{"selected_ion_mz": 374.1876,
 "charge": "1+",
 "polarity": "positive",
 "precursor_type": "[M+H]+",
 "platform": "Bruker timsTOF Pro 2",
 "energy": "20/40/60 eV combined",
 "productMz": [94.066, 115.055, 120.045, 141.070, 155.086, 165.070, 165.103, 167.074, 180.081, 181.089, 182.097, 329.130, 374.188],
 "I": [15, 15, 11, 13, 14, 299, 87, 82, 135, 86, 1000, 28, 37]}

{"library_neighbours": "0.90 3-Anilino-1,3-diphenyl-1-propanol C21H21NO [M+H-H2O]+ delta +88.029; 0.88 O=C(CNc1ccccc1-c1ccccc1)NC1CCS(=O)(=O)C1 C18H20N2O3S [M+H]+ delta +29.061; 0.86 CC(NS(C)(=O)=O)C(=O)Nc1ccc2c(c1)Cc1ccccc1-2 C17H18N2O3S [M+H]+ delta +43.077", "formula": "C23H23N3O2", "smiles": "c1cccc(NCC(=O)Nc2cccc(C(=O)NCC)c2)c1-c1ccccc1"}
